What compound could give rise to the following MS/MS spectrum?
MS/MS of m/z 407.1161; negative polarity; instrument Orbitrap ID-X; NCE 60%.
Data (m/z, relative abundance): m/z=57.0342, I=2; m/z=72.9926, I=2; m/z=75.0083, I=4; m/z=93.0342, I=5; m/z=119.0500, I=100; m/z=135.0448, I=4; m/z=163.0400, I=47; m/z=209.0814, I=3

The [M-H]- assignment implies a neutral mass of 407.1161 + 1.0073 = 408.1234 Da.
formula_candidates=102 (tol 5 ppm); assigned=C20H24O7S; error=-2.2 ppm; rdbe=9
Product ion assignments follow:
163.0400 C9H7O3-, loss of C11H16O4S
135.0448 C8H7O2-, loss of C12H16O5S
119.0500 C8H7O-, loss of C12H16O6S
93.0342 C6H5O-, loss of C14H18O6S
75.0083 C2H3O3-, loss of C18H20O4S
So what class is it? Phenylpropanoids and polyketides > Phenylpropanoic acids
Taken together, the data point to Tesaglitazar (C20H24O7S; CCOC(Cc1ccc(OCCc2ccc(OS(C)(=O)=O)cc2)cc1)C(=O)O).
